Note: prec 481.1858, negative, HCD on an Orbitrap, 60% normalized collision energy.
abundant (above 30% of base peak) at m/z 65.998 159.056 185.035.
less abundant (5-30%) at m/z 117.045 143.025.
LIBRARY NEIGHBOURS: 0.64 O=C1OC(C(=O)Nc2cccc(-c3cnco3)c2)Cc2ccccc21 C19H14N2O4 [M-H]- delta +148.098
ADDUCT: [M+Cl]-
NEUTRAL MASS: 446.2165
FORMULA: C22H30N4O6
PRECURSOR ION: C22H30ClN4O6-
CLASS: Benzenoids > Benzene and substituted derivatives > Phenylcarbamic acid esters
GROUPS: amide, carbamate, benzene ring
SMILES: CC(C)(C)OC(=O)Nc1ccc(-c2cc(C(=O)NCCCCCCC(=O)NO)no2)cc1
